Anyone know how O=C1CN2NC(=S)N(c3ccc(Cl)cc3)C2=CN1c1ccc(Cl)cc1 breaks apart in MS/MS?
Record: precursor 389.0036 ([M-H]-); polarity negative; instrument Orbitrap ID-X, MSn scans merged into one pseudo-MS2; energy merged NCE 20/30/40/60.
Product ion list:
57.9750=100 [CNS-]|65.0142=3 [C3HN2-]|115.0298=4|151.0061=25 [C7H4ClN2-]|208.9935=7|236.0040=23|330.0190=4 [C16H10Cl2N3O-]|389.0014=10 [C17H11Cl2N4OS-]
